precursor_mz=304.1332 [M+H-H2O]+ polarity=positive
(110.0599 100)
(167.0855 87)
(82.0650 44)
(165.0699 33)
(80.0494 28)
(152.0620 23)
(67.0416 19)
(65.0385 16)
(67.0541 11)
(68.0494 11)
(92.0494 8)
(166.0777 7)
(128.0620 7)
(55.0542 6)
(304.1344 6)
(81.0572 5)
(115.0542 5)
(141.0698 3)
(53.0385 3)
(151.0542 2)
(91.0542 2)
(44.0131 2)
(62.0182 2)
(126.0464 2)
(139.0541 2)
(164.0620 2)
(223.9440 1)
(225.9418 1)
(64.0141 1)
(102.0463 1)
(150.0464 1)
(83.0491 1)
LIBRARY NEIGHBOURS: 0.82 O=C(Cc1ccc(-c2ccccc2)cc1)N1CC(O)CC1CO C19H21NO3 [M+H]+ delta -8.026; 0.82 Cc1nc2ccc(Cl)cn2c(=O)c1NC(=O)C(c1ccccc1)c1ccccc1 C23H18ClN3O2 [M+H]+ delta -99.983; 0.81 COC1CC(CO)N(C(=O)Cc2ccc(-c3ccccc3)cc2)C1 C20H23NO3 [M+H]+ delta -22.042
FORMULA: C20H19NO3
FRAGMENTS: 167.0855 C13H11+; 165.0699 C13H9+; 110.0599 C6H8NO+; 82.0650 C5H8N+; 80.0494 C5H6N+
RDBE: 12
SMILES: O=C(Cc1ccc(-c2ccccc2)cc1)NCC(O)c1ccoc1
INSTRUMENT: Orbitrap ID-X, MSn scans merged into one pseudo-MS2
COLLISION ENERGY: NCE 20/30/40/60 merged
